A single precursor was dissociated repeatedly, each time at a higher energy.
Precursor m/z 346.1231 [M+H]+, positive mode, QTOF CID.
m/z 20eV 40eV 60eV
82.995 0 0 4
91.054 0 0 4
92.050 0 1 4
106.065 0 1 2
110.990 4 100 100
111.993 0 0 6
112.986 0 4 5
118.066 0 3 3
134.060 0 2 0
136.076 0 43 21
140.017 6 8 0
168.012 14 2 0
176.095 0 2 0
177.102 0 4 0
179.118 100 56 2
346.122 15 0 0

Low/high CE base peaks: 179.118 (C10H15N2O+) / 110.990 (C5H3OS+).
Q: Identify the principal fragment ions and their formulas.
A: 179.118 C10H15N2O+, 168.012 C7H6NO2S+, 136.076 C8H10NO+, 110.990 C5H3OS+
Q: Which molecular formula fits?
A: C17H19N3O3S
Q: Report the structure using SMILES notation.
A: O=C(NCC(=O)N1CCN(c2ccccc2O)CC1)c1cccs1
Q: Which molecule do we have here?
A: N-{2-[4-(2-hydroxyphenyl)piperazin-1-yl]-2-oxoethyl}thiophene-2-carboxamide
